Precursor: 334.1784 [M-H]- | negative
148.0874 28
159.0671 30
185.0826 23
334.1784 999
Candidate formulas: C18H21N7 (-0.5 ppm), C20H24F3N (-1.2 ppm), C16H30ClNO4 (-2.0 ppm), C17H31ClFNS (+2.1 ppm), C17H25N3O4 (+3.5 ppm); 13 CHNOPSFCl formulas within 5 ppm
Formula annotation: C18H21N7
State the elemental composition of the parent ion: C18H20N7-
List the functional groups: piperazine; pyrimidine
Q: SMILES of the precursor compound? c1nc(C2CCC2)cc(N2CCN(c3ncnc4cc[nH]c34)CC2)n1
Which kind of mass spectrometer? Orbitrap ID-X
CE: 20% (normalized)
